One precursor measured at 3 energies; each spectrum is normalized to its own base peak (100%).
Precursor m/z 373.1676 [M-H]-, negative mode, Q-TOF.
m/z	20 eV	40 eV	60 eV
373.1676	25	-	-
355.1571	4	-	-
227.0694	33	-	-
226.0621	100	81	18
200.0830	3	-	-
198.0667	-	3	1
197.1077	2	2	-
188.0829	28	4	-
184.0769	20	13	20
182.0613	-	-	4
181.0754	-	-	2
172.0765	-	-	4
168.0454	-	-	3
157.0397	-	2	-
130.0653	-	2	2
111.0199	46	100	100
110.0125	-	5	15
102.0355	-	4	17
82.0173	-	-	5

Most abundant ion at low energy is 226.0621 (C12H8N3O2-); at high energy it is 111.0199 (C4H3N2O2-).
1. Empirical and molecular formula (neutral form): C22H22N4O2
2. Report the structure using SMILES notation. C(=O)(CN1CC(=O)Nc2cccc3c2C1CCC3)NCc1cccc(C#N)c1
